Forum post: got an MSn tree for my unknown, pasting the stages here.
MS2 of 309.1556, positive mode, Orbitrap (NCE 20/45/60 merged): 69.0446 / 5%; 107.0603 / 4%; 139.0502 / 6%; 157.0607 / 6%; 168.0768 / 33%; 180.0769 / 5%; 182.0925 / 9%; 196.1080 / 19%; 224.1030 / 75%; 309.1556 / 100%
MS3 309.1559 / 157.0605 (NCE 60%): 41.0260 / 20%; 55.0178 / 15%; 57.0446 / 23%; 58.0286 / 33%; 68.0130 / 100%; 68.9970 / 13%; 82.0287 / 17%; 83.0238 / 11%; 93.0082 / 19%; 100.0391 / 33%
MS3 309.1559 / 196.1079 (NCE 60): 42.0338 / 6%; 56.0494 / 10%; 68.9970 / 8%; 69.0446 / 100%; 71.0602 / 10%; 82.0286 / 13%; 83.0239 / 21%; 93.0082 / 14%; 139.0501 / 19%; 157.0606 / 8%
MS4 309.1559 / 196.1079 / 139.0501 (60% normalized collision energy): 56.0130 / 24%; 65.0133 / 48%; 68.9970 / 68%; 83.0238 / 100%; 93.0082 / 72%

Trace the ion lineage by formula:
C14H21N4O4+, minus C5H7NO2 gives C9H14N3O2+, minus C3H7N gives C6H7N2O2+
ADDUCT	[M+H]+
FORMULA	C14H20N4O4
SMILES	COc1cc(OC)nc(N2CCOC(C(=O)NC3CC3)C2)n1
